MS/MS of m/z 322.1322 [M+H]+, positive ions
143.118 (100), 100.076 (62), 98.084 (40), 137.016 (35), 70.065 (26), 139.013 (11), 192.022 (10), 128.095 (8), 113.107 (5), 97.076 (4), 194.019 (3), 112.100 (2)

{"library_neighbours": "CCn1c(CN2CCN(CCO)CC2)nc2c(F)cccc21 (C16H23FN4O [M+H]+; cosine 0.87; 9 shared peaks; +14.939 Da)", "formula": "C16H20ClN3O2", "fragments": "192.022 C10H7ClNO+; 143.118 C7H15N2O+; 128.095 C6H12N2O+; 113.107 C6H13N2+; 100.076 C5H10NO+; 98.084 C5H10N2+; 97.076 C5H9N2+; 70.065 C4H8N+", "rdbe": "8", "name": "2-(4-{[5-(3-chlorophenyl)-1,3-oxazol-2-yl]methyl}piperazin-1-yl)ethan-1-ol", "smiles": "OCCN1CCN(Cc2ncc(-c3cccc(Cl)c3)o2)CC1", "instrument": "Bruker timsTOF Pro 2", "collision_energy": "40 eV", "ccs": "181.1"}
